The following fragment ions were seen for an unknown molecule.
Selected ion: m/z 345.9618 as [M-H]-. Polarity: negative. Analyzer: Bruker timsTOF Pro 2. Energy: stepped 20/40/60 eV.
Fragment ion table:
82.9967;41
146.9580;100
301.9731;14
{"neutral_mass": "346.9689", "precursor_ion": "C12H9ClNO5S2-", "fragments": "301.9731 C11H9ClNO3S2-, 146.9580 C4H3O2S2-, 82.9967 C4H3S-", "neutral_losses": "CO2 (carbon dioxide) to 301.9731", "formula": "C12H10ClNO5S2", "rdbe": "8", "groups": "carboxylic acid, phenol, aniline nitrogen, sulfonamide, benzene ring, thiophene, aryl chloride", "smiles": "c1c(S(=O)(=O)Nc2cc(Cl)cc(C)c2O)csc1C(=O)O"}
